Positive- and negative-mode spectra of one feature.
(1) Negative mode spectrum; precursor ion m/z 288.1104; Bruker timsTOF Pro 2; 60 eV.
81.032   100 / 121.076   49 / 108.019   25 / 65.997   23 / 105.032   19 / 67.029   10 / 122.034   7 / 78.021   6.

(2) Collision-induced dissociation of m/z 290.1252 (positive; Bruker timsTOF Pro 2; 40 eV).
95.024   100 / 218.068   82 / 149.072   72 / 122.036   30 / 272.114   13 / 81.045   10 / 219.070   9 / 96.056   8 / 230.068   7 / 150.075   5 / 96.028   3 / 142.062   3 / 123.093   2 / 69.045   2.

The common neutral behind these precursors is 289.1177 from 288.1104 as [M-H]-, 289.1179 from 290.1252 as [M+H]+.
{"formula": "C13H15N5O3", "fragments": "from the [M+H]+ precursor, 272.114 C13H14N5O2+; 218.068 C9H8N5O2+; 149.072 C8H9N2O+; 122.036 C5H4N3O+; 95.024 C4H3N2O+", "smiles": "O=C(O)Cn1ccc(NC(=O)c2cnn(CC3CC3)c2)n1"}
